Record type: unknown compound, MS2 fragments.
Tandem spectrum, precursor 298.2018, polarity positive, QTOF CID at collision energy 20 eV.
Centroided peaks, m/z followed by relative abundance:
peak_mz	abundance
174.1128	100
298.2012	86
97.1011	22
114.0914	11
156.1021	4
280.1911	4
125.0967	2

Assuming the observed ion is [M+H]+, M is 298.2018 - 1.0073 = 297.1945 Da.
My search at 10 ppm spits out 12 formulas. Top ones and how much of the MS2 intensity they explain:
C16H27NO4 +1.7 ppm, 99%
C10H28N5O3P +5.2 ppm, 93%
C9H24FN7O3 +6.9 ppm, 93%
Formula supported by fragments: C16H27NO4, +1.7 ppm, RDBE 4.
Main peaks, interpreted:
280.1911 C16H26NO3+, loss of water (H2O)
174.1128 C8H16NO3+, loss of C8H12O
156.1021 C8H14NO2+, loss of C8H14O2
114.0914 C6H12NO+, loss of C10H16O3
97.1011 C7H13+, loss of C9H15NO4
Substructure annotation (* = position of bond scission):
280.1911 *C(=O)CCN(CC1CCCO1)C(=O)C1CCCC(C)C1
174.1128 *N(CCC(=O)O)CC1CCCO1
114.0914 *CN(*)CC1CCCO1
97.1011 *C1CCCC(C)C1
We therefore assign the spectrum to CC1CCCC(C(=O)N(CCC(=O)O)CC2CCCO2)C1, a compound of formula C16H27NO4.
